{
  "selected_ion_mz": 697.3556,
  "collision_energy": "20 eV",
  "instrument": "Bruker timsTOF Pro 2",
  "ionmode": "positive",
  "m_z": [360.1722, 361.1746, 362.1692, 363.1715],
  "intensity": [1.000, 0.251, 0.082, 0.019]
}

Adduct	[2M+Na]+
Formula	C17H27N3O2S
Rdbe	6
